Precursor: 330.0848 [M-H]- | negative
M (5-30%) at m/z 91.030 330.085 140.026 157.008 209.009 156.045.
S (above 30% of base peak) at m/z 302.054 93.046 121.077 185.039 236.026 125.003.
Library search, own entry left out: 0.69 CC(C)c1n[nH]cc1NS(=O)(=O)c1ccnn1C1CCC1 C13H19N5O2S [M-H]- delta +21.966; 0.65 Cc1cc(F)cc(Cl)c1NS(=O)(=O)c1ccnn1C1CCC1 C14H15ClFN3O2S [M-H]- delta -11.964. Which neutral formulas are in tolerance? C13H21Cl2F2NO2 (+1.0 ppm), C12H15F2N5O2S (+1.9 ppm), C11H17N5O5S (-8.9 ppm); 68 CHNOPSFCl formulas within 10 ppm. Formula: C12H15F2N5O2S. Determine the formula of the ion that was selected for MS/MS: C12H14F2N5O2S-. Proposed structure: Cn1cc(NS(=O)(=O)c2cnn(C3CCC3)c2)c(C(F)F)n1. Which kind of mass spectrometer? Bruker timsTOF Pro 2. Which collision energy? 40 eV. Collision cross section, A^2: 174.7.
